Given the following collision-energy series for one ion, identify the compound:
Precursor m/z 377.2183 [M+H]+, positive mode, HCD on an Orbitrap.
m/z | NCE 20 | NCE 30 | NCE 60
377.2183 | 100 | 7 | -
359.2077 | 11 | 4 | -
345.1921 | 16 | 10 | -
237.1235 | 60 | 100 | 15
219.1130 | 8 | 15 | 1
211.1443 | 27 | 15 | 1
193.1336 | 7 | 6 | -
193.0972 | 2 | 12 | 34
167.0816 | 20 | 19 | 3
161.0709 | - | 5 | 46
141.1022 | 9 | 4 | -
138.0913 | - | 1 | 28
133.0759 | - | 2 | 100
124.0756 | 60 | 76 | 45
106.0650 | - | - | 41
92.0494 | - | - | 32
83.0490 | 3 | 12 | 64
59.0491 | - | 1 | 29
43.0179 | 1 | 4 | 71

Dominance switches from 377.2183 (C19H29N4O4+) to 133.0759 (C8H9N2+) across the collision energy range.
Q: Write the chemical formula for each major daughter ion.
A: 359.2077 C19H27N4O3+, 345.1921 C18H25N4O3+, 237.1235 C12H17N2O3+, 219.1130 C12H15N2O2+, 211.1443 C11H19N2O2+, 193.0972 C10H13N2O2+, 167.0816 C8H11N2O2+, 161.0709 C9H9N2O+
Q: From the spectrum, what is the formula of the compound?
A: C19H28N4O4
Q: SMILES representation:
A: COCCn1nc2c(c1C(=O)NCCc1nc(C)oc1C)CC(C)OC2C
